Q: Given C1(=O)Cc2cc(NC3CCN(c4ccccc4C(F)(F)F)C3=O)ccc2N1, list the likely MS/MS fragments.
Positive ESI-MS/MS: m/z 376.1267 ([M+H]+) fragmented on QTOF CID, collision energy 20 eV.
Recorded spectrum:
175.0871 = 100
148.0635 = 89
376.1274 = 83
174.0529 = 34
215.0819 = 24
316.1086 = 22
336.1149 = 14
356.1219 = 7
348.1325 = 7
120.0685 = 2
358.1167 = 2
187.0871 = 2
CCS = 187.6
